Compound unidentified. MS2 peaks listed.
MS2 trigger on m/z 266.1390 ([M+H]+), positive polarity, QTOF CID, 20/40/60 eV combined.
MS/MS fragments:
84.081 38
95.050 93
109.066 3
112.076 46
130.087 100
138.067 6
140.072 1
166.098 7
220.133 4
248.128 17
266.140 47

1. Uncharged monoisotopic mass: 265.1314
2. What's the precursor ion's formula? C14H20NO4+
3. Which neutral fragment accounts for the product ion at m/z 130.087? C8H8O2
4. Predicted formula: C14H19NO4
5. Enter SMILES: Cc1ccc(CCC(=O)N2CCCC(C(=O)O)C2)o1
